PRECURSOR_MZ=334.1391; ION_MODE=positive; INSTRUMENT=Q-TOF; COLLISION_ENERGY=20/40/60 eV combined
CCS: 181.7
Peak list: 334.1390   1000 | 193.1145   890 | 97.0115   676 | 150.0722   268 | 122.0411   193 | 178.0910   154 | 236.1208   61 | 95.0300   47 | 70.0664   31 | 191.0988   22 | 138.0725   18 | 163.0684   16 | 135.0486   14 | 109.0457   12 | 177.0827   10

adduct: [M+H]+
neutral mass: 333.1311
precursor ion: C17H21FN3OS+
fragments: 193.1145 C11H14FN2+; 178.0910 C10H11FN2+; 150.0722 C9H9FN+; 122.0411 C7H5FN+; 95.0300 C6H4F+; 70.0664 C4H8N+
formula: C17H20FN3OS
rdbe: 9
groups: amide; tertiary amine; aniline nitrogen; benzene ring; piperazine; thiophene; aryl fluoride
smiles: O=C(CN1CCN(c2ccc(F)cc2)CC1)NCc1cccs1
